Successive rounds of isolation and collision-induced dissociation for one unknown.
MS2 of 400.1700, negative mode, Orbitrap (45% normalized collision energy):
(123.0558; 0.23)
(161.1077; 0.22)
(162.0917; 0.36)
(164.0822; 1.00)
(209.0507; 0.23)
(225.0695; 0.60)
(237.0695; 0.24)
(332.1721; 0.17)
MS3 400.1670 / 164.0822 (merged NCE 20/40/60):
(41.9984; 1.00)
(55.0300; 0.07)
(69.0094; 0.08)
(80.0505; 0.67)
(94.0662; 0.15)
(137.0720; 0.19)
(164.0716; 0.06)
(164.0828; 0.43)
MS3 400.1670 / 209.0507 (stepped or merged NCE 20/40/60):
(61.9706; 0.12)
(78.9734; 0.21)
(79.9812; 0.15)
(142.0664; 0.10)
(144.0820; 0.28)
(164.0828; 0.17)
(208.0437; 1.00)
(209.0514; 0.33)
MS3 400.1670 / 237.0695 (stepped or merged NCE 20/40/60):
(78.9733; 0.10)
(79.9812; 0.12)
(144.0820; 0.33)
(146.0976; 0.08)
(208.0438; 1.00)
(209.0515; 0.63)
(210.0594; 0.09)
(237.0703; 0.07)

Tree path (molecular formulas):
C21H26N3O3S-, minus C11H15N2O gives C10H11NO2S-
C21H26N3O3S-, minus C10H13NO gives C11H13N2O2S-
Question: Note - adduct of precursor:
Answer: [M-H]-
Question: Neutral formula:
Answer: C21H27N3O3S
Question: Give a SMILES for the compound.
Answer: CN(C)C(=O)c1cccc(CCNC2CCCc3ccc(S(N)(=O)=O)cc32)c1
